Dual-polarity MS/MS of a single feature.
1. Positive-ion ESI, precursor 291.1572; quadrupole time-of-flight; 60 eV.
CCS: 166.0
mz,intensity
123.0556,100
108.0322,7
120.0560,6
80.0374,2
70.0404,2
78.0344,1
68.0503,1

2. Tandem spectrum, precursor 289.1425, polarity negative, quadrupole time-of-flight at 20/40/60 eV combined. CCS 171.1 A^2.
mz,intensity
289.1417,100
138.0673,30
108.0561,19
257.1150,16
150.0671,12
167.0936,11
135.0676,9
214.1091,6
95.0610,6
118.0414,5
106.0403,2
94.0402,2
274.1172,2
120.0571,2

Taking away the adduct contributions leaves 290.1499 from 291.1572 as [M+H]+, 290.1498 from 289.1425 as [M-H]-.
{"formula": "C13H18N6O2", "fragments": "from the [M-H]- precursor, 257.1150 C12H13N6O-, 167.0936 C7H11N4O-, 150.0671 C7H8N3O-, 138.0673 C6H8N3O-, 108.0561 C5H6N3-", "smiles": "CCc1cc(C(=O)N2CC(OC)CC2c2ncn[nH]2)[nH]n1"}
